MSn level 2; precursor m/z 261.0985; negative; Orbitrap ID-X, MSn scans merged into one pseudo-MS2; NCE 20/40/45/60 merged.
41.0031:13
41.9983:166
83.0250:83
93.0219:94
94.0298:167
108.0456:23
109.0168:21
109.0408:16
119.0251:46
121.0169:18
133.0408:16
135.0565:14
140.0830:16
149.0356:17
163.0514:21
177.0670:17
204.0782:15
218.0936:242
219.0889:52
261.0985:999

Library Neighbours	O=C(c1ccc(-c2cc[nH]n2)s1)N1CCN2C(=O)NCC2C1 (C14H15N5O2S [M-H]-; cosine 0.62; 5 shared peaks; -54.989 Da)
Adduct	[M-H]-
Formula	C12H14N4O3
Fragments	218.0936 C11H12N3O2-, 94.0298 C5H4NO-, 93.0219 C5H3NO-, 83.0250 C3H3N2O-, 41.9983 CNO-
Groups	amide, urea, pyridine, piperazine
Smiles	c1[nH]c(=O)ccc1C(=O)N1CCN2C(=O)NCC2C1
Name	7-(6-hydroxypyridine-3-carbonyl)-octahydroimidazo[1,5-a]pyrazin-3-one
